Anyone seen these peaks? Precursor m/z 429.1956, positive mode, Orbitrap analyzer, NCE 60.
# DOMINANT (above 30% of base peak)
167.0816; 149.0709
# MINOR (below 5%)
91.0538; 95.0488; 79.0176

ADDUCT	[M+H]+
NEUTRAL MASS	428.1882
FORMULA	C22H28N4O3S
FRAGMENTS	149.0709 C8H9N2O+
SMILES	O=C(c1cc2n(n1)CCCC2)N1CCN(S(=O)(=O)c2ccc3c(c2)CCCC3)CC1
